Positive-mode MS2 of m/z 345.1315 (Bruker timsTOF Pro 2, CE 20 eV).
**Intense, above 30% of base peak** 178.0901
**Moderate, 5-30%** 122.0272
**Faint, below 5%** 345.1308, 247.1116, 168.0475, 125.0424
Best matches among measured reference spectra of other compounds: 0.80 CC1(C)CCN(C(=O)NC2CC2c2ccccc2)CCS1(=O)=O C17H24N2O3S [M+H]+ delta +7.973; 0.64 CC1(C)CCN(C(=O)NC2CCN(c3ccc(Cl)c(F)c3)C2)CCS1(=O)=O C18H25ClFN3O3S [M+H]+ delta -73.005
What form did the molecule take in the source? [M+H]+
Q: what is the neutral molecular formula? C15H24N2O3S2
Determine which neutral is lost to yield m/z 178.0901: C8H9NOS
Can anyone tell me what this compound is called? 7,7-dimethyl-1,1-dioxo-N-[1-(thiophen-2-yl)propan-2-yl]-1lambda6,4-thiazepane-4-carboxamide
Inferred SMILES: CC(Cc1cccs1)NC(=O)N1CCC(C)(C)S(=O)(=O)CC1
